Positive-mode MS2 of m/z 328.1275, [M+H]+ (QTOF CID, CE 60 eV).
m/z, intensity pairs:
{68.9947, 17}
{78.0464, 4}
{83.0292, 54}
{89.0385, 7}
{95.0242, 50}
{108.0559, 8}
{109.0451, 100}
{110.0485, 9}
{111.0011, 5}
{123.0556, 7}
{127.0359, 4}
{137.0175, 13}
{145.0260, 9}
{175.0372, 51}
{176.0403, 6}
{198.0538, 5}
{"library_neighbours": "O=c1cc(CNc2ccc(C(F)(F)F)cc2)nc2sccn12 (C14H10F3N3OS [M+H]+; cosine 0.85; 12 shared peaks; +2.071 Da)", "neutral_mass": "327.1195", "formula": "C15H16F3N3O2", "groups": "amide; benzene ring; pyrazole; trifluoromethyl", "smiles": "c1(OC(F)(F)F)cccc(CN(C)C(=O)c2cnn(CC)c2)c1"}
